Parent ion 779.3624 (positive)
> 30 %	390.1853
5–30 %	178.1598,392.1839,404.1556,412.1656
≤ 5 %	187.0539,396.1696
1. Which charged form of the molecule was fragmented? [2M+H]+
2. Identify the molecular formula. C20H27N3O3S
3. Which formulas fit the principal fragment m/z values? 178.1598 C12H20N+
4. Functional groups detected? sulfonamide, urea, benzene ring
5. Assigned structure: CC(C)C(CNC(=O)NCc1cccc(S(N)(=O)=O)c1)Cc1ccccc1
6. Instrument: Bruker timsTOF Pro 2
7. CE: 40 eV
8. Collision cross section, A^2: 264.8
